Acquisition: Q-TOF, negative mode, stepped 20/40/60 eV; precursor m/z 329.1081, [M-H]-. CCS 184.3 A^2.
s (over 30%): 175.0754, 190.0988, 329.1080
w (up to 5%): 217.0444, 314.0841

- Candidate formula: C16H18N4O2S
- Structural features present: amide, pyridine, thiophene, pyrazole
- Report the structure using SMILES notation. Cc1nc2c(c(C)c1CC(=O)NCc1cccs1)c(=O)[nH]n2C
